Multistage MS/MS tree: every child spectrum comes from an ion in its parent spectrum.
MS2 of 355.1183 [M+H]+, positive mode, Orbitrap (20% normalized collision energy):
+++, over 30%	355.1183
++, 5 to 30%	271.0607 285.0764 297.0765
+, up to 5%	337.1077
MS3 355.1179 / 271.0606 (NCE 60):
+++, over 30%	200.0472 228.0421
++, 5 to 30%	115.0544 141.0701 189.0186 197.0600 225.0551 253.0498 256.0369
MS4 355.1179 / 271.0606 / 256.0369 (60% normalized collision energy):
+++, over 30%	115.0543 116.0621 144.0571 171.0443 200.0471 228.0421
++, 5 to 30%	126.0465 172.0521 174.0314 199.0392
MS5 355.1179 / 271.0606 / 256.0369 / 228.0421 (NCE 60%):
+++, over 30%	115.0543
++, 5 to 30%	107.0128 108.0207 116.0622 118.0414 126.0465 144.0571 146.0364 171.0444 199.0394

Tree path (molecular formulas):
C20H19O6+, minus C5H8O gives C15H11O5+, minus CH3 gives C14H8O5+, minus CO gives C13H8O4+
Formula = C20H18O6
Class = Benzopyrans / 1-benzopyrans
Smiles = COc1cccc2oc3cc4c(c(O)c3c(=O)c12)C1CCCC(C)(O4)O1
Name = Chaetoxanthone B
